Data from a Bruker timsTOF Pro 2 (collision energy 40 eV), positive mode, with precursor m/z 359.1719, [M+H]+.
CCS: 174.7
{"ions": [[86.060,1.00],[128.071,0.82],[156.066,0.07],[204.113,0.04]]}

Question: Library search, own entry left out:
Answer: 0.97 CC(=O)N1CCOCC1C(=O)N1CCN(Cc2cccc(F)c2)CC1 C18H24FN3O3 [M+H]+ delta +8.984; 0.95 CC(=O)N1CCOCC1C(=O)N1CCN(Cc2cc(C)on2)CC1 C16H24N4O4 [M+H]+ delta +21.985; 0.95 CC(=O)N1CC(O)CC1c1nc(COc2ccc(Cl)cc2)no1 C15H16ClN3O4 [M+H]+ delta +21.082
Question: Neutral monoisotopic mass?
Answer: 358.1641
Question: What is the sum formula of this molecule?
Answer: C18H22N4O4
Question: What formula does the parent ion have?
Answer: C18H23N4O4+
Question: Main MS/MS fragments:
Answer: 156.066 C7H10NO3+, 128.071 C6H10NO2+, 86.060 C4H8NO+
Question: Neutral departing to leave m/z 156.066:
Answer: C11H13N3O
Question: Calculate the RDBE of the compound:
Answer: 10
Question: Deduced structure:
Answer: CC(=O)N1CCOCC1C(=O)N1CCN(c2nc3ccccc3o2)CC1
